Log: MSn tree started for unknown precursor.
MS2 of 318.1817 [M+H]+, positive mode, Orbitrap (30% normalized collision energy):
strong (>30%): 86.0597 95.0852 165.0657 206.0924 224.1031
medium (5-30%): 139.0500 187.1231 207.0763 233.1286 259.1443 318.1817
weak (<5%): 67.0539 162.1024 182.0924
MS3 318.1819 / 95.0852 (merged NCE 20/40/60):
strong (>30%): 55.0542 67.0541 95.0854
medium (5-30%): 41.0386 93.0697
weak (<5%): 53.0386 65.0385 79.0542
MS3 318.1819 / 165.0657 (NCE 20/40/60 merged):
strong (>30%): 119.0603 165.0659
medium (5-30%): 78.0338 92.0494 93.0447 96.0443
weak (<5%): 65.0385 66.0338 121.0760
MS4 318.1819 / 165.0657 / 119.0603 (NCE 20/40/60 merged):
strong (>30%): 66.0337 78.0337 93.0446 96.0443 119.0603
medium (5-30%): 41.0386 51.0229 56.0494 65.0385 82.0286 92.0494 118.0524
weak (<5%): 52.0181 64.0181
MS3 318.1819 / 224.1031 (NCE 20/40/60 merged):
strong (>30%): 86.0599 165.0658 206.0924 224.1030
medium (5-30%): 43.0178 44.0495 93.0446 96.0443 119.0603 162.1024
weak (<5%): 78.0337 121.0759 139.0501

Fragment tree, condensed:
C17H24N3O3+, minus C10H13N3O3 gives C7H11+
C17H24N3O3+, minus C9H15NO gives C8H9N2O2+, minus CH2O2 gives C7H7N2+
C17H24N3O3+, minus C7H10 gives C10H14N3O3+
1. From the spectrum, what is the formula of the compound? C17H23N3O3
2. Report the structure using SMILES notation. CC(=O)N1CCN(c2cccc(C(=O)O)n2)CC12CCCCC2
